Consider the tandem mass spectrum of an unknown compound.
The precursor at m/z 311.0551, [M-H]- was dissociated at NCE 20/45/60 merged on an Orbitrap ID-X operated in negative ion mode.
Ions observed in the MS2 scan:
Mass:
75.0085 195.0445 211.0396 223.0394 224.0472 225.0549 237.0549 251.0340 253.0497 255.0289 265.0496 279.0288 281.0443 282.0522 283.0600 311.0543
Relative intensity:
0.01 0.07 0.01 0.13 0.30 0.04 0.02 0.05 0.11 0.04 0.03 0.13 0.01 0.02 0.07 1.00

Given [M-H]-, one obtains M = 311.0551 + 1.0073 = 312.0624 Da.
38 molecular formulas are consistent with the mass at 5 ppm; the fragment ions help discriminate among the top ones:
C9H13F5O6 -2.7 ppm, 100%
C6H16F3N4O3PS -2.9 ppm, 100%
C17H12O6 -3.2 ppm, 100%
C8H14FN4O6P -3.6 ppm, 100%
Tie-break: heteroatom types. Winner C17H12O6 (-3.2 ppm, RDBE 12); runner-up C9H13F5O6 needs more element kinds.
Observed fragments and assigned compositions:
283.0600 C16H11O5-, loss of carbon monoxide (CO)
279.0288 C16H7O5-, loss of methanol (CH4O)
255.0289 C14H7O5-, loss of C3H4O
253.0497 C15H9O4-, loss of C2H2O2
251.0340 C15H7O4-, loss of C2H4O2
225.0549 C14H9O3-, loss of C3H2O3
224.0472 C14H8O3-, loss of C3H3O3
223.0394 C14H7O3-, loss of C3H4O3
195.0445 C13H7O2-, loss of C4H4O4
Bond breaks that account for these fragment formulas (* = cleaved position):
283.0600 *C(=O)c1c(O)cc2c(c1C)C(=O)c1c(O)cccc1C2=O
279.0288 *C(=O)c1c(O)cc2c(c1C)C(=O)c1c(O)cccc1C2=O
253.0497 *c1c(O)cc2c(c1C)C(=O)c1c(O)cccc1C2=O
251.0340 *c1c(O)cc2c(c1C)C(=O)c1c(O)cccc1C2=O
Best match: aloesaponarin I (C17H12O6), SMILES COC(=O)c1c(O)cc2c(c1C)C(=O)c1c(O)cccc1C2=O
Predicted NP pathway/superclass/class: Polyketides / Polycyclic aromatic polyketides
Biological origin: Aloe debrana, Aloe trichosantha, Aloe sinana, among others
